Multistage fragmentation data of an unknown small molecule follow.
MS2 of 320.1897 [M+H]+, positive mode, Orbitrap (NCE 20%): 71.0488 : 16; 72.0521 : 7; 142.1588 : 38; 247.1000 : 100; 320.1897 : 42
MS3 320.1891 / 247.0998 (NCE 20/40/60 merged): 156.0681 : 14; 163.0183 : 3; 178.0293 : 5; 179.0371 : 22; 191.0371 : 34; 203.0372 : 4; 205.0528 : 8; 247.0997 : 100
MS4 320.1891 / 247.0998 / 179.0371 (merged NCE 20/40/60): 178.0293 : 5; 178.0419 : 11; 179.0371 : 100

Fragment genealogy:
C18H27ClN3+, minus C4H11N gives C14H16ClN2+, minus C5H8 gives C9H8ClN2+
- What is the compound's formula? C18H26ClN3
- Chemical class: Organoheterocyclic compounds > Quinolines and derivatives > Aminoquinolines and derivatives
- Top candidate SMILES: CCN(CC)CCCC(C)Nc1ccnc2cc(Cl)ccc12
- What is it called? Chloroquine
